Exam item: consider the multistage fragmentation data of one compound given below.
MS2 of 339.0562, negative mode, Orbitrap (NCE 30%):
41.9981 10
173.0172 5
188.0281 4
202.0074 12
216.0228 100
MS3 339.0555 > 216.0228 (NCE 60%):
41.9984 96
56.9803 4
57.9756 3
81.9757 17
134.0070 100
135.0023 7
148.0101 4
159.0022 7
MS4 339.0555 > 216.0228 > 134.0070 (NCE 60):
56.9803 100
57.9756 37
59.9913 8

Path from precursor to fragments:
C16H11N4O3S- -(C6H5NO2)-> C10H6N3OS-
Adduct	[M-H]-
Formula	C16H12N4O3S
Smiles	O=C(Cn1cnc2c(sc3ncccc32)c1=O)NCc1ccco1
Name	N-(2-furylmethyl)-2-(4-oxopyrido[3',2':4,5]thieno[3,2-d]pyrimidin-3(4H)-yl)acetamide
